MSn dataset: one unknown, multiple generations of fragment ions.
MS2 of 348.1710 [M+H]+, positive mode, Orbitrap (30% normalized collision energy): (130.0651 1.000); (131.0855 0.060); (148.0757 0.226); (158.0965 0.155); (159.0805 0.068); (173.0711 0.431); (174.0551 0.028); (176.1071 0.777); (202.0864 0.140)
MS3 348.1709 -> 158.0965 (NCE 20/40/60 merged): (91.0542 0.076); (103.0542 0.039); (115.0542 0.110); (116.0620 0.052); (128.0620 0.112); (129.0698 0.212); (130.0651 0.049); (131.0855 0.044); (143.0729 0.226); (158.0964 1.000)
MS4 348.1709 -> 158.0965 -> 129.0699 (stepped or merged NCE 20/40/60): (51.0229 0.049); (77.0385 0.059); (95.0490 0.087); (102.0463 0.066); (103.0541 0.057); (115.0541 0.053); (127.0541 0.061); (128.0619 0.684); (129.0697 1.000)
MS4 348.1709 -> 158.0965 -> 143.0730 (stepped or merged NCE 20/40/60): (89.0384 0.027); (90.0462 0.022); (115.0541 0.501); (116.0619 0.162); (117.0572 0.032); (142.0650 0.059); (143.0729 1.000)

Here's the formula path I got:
C21H22N3O2+ -(C10H10N2O2)-> C11H12N+ -(CH3N)-> C10H9+
C21H22N3O2+ -(C10H10N2O2)-> C11H12N+ -(CH3)-> C10H9N+
Formula	C21H21N3O2
Smiles	O=C(NCc1cccc2cc[nH]c12)N1CCC2(C1)OCc1ccccc12
